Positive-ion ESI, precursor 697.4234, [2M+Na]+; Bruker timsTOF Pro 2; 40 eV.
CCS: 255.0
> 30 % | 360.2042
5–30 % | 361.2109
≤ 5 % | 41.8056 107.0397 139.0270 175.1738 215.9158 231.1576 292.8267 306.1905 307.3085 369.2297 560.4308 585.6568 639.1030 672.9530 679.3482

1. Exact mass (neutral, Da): 337.2166
2. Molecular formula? C18H28FN3O2
3. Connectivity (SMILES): COCC1CCCN(C(=O)NCC(c2ccc(F)cc2)N(C)C)C1
